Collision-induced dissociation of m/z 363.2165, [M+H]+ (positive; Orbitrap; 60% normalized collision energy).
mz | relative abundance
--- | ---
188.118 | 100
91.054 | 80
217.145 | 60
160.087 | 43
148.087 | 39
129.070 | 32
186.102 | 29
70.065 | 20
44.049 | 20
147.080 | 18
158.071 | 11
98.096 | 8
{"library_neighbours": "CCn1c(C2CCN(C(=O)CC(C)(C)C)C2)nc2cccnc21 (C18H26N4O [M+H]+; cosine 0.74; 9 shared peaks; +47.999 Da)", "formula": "C22H26N4O", "precursor_ion": "C22H27N4O+", "fragments": "217.145 C12H17N4+, 188.118 C11H14N3+, 91.054 C7H7+", "name": "1-(3-{3-ETHYL-3H-IMIDAZO[4,5-B]PYRIDIN-2-YL}PYRROLIDIN-1-YL)-4-PHENYLBUTAN-1-ONE", "smiles": "n1c(C2CCN(C(=O)CCCc3ccccc3)C2)n(CC)c2ncccc12"}
